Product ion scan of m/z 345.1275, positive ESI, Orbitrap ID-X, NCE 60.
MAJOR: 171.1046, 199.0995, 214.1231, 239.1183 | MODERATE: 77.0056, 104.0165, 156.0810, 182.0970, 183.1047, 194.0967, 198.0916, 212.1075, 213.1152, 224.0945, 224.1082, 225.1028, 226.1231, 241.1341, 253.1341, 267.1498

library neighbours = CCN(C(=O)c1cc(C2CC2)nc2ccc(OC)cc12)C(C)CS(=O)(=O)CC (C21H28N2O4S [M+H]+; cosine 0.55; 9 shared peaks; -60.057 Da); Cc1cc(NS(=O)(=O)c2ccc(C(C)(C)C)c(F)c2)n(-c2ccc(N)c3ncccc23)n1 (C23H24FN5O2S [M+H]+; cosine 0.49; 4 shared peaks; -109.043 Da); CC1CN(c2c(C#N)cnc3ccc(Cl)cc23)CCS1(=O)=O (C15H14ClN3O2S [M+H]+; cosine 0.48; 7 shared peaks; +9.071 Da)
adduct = [M+H]+
formula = C18H20N2O3S
fragments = 267.1498 C17H19N2O+; 239.1183 C15H15N2O+; 225.1028 C14H13N2O+; 199.0995 C13H13NO+; 171.1046 C12H13N+
smiles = COc1ccc2nc(C3CC3)cc(C(=O)N3CC[S+]([O-])CC3)c2c1
